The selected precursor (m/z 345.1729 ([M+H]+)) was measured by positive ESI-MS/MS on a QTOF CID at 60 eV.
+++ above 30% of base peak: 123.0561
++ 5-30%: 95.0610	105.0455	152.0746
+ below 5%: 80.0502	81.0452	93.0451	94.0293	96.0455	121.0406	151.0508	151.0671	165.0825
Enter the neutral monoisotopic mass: 344.1649. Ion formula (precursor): C18H22FN4O2+. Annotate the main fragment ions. 165.0825 C9H10FN2+; 152.0746 C8H9FN2+; 151.0671 C8H8FN2+. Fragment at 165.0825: C9H10FN2+. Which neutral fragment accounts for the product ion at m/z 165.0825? C9H12N2O2. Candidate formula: C18H21FN4O2. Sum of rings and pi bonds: 10. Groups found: amide, aniline nitrogen, benzene ring, aryl fluoride. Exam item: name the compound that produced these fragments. 2-[2-(7-fluoro-4-propyl-1,2,3,4-tetrahydroquinoxalin-1-yl)-2-oxoethyl]-6-methyl-2,3-dihydropyridazin-3-one. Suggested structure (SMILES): O=c1ccc(C)nn1CC(=O)N1CCN(CCC)c2ccc(F)cc21.
